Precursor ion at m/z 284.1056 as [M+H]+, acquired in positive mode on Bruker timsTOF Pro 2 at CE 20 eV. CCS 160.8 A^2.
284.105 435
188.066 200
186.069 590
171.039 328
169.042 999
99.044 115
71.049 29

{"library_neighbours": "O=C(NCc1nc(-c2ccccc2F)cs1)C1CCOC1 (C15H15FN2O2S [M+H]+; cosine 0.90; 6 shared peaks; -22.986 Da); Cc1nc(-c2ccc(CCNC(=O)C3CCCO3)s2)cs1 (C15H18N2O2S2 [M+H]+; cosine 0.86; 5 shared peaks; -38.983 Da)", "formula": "C14H18ClNO3", "precursor_ion": "C14H19ClNO3+", "fragments": "186.069 C9H13ClNO+, 169.042 C9H10ClO+, 99.044 C5H7O2+", "rdbe": "6", "smiles": "COc1ccc(CCNC(=O)C2CCOC2)c(Cl)c1"}
